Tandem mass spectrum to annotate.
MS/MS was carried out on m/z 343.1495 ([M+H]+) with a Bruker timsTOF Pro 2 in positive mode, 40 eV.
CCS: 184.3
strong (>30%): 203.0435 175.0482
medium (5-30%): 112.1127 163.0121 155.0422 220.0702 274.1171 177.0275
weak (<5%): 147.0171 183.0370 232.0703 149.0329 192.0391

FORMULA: C14H17F3N6O
SMILES: CC(NC(=O)c1cc(C(F)(F)F)nn1C1CC1)C(C)n1cncn1
